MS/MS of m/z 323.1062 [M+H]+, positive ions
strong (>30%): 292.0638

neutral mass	322.0987
candidate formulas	C15H18N2O4S (+0.6 ppm), C12H22ClF3O2S (+2.5 ppm), C8H15F5N6S (-3.1 ppm); 38 CHNOPSFCl formulas within 5 ppm
formula	C15H18N2O4S
fragments	292.0638 C14H14NO4S+
neutral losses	CH5N (methylamine) to 292.0638
smiles	CNC(=O)c1c(NC(=O)C2=COCCO2)sc2c1CCCC2
instrument	Orbitrap ID-X
collision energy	NCE 20
